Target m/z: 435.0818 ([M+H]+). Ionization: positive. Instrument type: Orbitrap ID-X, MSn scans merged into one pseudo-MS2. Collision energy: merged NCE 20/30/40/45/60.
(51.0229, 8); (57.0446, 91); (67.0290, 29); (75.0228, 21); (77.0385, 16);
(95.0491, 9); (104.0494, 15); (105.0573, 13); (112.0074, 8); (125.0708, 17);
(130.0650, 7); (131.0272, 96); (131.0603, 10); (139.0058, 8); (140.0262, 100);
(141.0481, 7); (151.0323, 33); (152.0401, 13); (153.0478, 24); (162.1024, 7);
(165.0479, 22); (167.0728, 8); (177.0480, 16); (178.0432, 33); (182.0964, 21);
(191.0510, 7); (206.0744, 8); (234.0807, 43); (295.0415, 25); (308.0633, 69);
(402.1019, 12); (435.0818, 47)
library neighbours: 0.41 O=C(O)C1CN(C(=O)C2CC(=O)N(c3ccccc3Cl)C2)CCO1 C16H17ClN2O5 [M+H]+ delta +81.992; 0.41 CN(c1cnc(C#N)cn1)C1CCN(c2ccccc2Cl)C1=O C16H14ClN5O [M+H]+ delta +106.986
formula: C18H19ClN6OS2
precursor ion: C18H20ClN6OS2+
smiles: N(C(=O)CSc1nnc(CSc2nc(C)cc(C)n2)n1C)c1cccc(Cl)c1
